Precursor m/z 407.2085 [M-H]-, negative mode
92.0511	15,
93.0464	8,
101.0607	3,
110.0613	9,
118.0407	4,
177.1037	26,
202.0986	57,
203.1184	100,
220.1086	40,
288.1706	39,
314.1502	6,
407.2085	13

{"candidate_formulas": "C23H36O2S2 (+0.3 ppm), C23H28N4O3 (-0.9 ppm), C13H29ClF4N8 (+4.4 ppm), C16H33N4O6P (+4.9 ppm), C23H33FO3S (+5.7 ppm); 79 CHNOPSFCl formulas within 10 ppm", "formula": "C23H28N4O3", "fragments": "288.1706 C16H22N3O2-; 220.1086 C11H14N3O2-; 203.1184 C12H15N2O-; 202.0986 C11H12N3O-; 177.1037 C10H13N2O-", "smiles": "CC(C)(C)C(=O)Nc1ccncc1C(=O)N1CCC(C(=O)Nc2ccccc2)CC1", "name": "1-[4-(2,2-dimethylpropanamido)pyridine-3-carbonyl]-N-phenylpiperidine-4-carboxamide", "instrument": "Bruker timsTOF Pro 2", "collision_energy": "40 eV", "ccs": "215.2"}
